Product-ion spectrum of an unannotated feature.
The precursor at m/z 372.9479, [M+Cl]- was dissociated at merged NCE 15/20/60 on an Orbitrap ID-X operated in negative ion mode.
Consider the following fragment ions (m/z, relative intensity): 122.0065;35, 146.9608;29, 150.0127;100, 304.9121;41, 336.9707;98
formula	C13H8Cl2N4OS
groups	urea, benzene ring, aryl chloride
smiles	c1(Cl)ccc(NC(=O)Nc2ccc3nnsc3c2)cc1Cl
name	BTdCPU
